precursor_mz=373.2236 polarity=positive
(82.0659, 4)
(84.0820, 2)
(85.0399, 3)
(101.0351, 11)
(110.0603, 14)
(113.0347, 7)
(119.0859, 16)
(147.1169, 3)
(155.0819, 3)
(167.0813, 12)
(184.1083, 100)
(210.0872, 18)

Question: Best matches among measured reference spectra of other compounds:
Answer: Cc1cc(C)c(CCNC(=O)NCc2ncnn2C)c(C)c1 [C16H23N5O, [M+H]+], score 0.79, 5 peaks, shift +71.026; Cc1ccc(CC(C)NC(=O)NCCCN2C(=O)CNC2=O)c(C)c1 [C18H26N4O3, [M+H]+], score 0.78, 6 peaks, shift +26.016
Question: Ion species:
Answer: [M+H]+
Question: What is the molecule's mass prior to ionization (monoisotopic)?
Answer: 372.2161
Question: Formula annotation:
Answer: C20H28N4O3
Question: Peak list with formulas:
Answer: 210.0872 C9H12N3O3+, 184.1083 C8H14N3O2+, 119.0859 C9H11+
Question: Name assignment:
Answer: N-[1-(3,5-dimethylphenyl)propan-2-yl]-3-[(2,5-dioxoimidazolidin-1-yl)methyl]pyrrolidine-1-carboxamide
Question: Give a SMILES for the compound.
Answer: Cc1cc(C)cc(CC(C)NC(=O)N2CCC(CN3C(=O)CNC3=O)C2)c1
Question: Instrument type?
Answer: Bruker timsTOF Pro 2
Question: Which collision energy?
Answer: 40 eV
Question: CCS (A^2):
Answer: 184.6
